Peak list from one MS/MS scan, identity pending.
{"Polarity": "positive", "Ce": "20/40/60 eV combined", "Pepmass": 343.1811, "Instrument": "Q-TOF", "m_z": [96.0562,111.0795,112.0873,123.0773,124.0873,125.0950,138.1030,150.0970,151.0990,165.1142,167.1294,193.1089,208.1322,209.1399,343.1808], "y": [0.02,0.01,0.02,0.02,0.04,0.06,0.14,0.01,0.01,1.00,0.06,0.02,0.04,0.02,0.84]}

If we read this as [M+H]+, the neutral should be 343.1811 - 1.0073 = 342.1738 Da.
formula_candidates=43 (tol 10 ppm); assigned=C15H26N4O3S; error=+3.7 ppm; rdbe=5
How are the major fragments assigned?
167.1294 C8H15N4+, loss of C7H12O3S
165.1142 C8H13N4+, loss of C7H14O3S
138.1030 C7H12N3+, loss of C8H15NO3S
124.0873 C6H10N3+, loss of C9H17NO3S
The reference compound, CC(C)CCS(=O)(=O)CC(=O)N1CCn2c(nnc2C(C)C)C1, has the formula C15H26N4O3S.
